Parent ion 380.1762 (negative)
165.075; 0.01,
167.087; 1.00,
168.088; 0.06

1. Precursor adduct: [M-H]-
2. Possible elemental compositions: C25H23N3O (-1.7 ppm), C19H28ClF4N (-3.1 ppm), C22H24FN3O2 (-4.7 ppm), C15H29F5NO2P (-5.6 ppm), C23H28NO2P (-6.0 ppm); 62 CHNOPSFCl formulas within 10 ppm
3. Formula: C25H23N3O
4. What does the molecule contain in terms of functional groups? amide, benzene ring, pyrazole
5. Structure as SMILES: O=C(NCc1ccc(Cn2cccn2)cc1)C(c1ccccc1)c1ccccc1
6. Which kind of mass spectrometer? Bruker timsTOF Pro 2
7. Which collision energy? 40 eV
8. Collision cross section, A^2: 204.3
